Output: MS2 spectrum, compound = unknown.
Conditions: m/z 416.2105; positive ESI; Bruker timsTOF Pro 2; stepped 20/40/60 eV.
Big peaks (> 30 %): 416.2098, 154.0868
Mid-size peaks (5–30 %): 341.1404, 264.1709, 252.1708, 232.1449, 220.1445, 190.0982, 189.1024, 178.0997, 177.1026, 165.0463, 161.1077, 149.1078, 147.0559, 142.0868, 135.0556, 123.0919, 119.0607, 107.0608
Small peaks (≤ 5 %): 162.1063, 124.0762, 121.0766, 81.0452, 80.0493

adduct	[M+H]+
formula	C21H26FN5O3
smiles	COCCN1C(=O)CC(CNc2nc3cc(F)ccc3o2)C1c1cnn(C(C)C)c1
